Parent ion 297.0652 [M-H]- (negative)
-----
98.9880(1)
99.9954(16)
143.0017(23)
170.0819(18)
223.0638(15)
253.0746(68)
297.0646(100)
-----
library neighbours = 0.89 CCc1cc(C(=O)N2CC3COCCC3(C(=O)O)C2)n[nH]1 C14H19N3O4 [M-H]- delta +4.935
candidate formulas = C13H15ClN2O4 (+1.5 ppm), C9H16FN2O6P (-1.8 ppm), C11H14N4O4S (-3.7 ppm), C10H12FN6O2P (-6.2 ppm), C14H18O3S2 (+9.2 ppm); 52 CHNOPSFCl formulas within 10 ppm
formula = C13H15ClN2O4
precursor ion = C13H14ClN2O4-
rdbe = 7
groups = carboxylic acid; amide; pyrrolidine; aryl chloride
smiles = O=C(c1cc(Cl)c[nH]1)N1CC2COCCC2(C(=O)O)C1
instrument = Bruker timsTOF Pro 2
collision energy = 20/40/60 eV combined
ccs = 164.6
